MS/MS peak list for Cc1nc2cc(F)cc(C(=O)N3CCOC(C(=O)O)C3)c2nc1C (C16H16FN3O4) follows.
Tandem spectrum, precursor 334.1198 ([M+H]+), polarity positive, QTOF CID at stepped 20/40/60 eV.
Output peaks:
|| mass || norm. int. || label ||
|| 203.062 || 100 || C11H8FN2O+ ||
|| 175.067 || 56 || C10H8FN2+ ||
|| 334.120 || 49 || C16H17FN3O4+ ||
|| 177.083 || 31 || C10H10FN2+ ||
|| 160.044 || 13 || C9H5FN2+ ||
|| 148.056 || 9 ||  ||
|| 205.076 || 9 ||  ||
|| 221.072 || 8 ||  ||
|| 174.059 || 5 || C10H7FN2+ ||
Ion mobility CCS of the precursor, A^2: 169.5
